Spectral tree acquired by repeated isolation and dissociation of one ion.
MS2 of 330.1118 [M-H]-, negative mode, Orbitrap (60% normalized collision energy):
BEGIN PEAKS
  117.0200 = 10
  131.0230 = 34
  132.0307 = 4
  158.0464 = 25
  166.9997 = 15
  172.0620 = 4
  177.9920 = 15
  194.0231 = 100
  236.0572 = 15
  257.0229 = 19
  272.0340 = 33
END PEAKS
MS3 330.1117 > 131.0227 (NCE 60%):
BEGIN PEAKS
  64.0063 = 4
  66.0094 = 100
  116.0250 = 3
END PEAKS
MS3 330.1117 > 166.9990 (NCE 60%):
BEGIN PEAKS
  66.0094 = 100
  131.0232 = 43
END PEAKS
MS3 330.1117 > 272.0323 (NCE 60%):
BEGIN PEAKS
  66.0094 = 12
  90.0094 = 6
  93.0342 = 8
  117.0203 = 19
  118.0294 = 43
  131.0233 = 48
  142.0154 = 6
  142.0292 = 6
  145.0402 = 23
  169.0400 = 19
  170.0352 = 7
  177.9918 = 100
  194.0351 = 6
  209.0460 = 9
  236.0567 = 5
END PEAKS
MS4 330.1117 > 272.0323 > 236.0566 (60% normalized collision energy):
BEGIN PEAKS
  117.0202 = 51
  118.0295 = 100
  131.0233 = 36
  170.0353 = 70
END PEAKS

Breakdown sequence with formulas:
C16H17ClN5O- -(C11H16ClO)-> C5HN5-
C16H17ClN5O- -(C4H10)-> C12H7ClN5O- -(ClH)-> C12H6N5O-
{"formula": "C16H18ClN5O", "smiles": "COc1ccc(CNc2nc(Cl)nc3c2ncn3C(C)C)cc1"}
